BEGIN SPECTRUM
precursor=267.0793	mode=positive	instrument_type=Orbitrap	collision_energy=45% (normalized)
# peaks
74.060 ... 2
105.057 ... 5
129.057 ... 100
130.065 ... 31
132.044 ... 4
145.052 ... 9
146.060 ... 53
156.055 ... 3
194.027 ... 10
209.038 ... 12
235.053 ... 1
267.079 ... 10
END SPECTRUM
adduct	[M+H]+
neutral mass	266.0725
formula	C12H14N2O3S
groups	methoxy; sulfonamide; benzene ring; pyridine
smiles	c12ccncc1cccc2S(=O)(=O)NCCOC
